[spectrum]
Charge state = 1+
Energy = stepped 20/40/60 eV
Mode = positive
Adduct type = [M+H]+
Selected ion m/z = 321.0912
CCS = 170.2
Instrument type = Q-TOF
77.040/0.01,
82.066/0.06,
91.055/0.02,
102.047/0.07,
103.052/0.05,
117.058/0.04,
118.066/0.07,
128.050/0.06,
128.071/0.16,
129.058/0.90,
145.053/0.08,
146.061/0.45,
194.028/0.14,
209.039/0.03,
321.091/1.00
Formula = C15H16N2O4S
Smiles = CC1CCC(C(=O)O)N1S(=O)(=O)c1cccc2cnccc12
